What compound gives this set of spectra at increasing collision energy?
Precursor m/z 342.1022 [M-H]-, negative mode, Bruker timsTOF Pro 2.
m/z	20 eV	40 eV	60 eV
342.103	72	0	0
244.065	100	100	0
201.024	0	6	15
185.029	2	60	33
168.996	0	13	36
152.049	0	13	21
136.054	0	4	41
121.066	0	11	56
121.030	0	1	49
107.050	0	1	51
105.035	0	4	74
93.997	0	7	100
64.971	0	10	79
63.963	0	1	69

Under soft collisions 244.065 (C10H14NO4S-) leads; under hard collisions 93.997 (CH4NO2S-) leads.
FORMULA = C15H21NO6S
SMILES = CN(C1CC(C(=O)O)C1)S(=O)(=O)c1cc(COC)ccc1OC
